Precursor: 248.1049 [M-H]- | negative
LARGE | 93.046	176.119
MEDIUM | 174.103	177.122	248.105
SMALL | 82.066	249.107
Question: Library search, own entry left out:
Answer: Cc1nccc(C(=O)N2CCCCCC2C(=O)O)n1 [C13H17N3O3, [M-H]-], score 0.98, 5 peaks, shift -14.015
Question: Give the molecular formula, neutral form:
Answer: C12H15N3O3
Question: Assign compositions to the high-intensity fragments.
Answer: 176.119 C10H14N3-, 174.103 C10H12N3-, 93.046 C5H5N2-, 82.066 C5H8N-
Question: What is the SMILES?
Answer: Cc1nccc(C(=O)N2CCCCC2C(=O)O)n1
Question: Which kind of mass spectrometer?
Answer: Bruker timsTOF Pro 2
Question: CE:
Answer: 20 eV
Question: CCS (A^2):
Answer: 159.7
